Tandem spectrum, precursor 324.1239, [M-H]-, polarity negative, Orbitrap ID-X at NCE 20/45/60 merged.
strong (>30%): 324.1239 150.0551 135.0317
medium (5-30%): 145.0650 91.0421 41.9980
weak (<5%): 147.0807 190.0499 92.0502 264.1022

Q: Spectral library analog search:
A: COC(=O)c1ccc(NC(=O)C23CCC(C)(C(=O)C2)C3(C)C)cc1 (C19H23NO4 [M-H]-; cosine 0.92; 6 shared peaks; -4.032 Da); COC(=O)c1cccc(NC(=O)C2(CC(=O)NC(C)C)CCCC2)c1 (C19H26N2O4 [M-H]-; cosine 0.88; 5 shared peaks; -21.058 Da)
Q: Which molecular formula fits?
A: C19H19NO4
Q: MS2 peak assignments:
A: 150.0551 C8H8NO2-; 145.0650 C10H9O-; 135.0317 C7H5NO2-
Q: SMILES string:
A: COC(=O)c1ccc(NC(=O)CCc2ccc3c(c2)CCO3)cc1
